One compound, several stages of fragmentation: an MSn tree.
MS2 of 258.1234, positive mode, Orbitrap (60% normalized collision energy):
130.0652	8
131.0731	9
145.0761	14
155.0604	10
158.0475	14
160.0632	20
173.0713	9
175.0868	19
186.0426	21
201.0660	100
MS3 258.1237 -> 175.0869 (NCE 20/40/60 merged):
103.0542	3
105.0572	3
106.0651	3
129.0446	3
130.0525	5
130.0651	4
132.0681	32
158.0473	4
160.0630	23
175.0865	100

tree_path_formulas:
C14H16N3O2+ -(C4H5NO)-> C10H11N2O+
- Give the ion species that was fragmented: [M+H]+
- Formula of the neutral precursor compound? C14H15N3O2
- Propose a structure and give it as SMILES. Cn1c(=O)ccc2ccc(NC(=O)NC3CC3)cc21
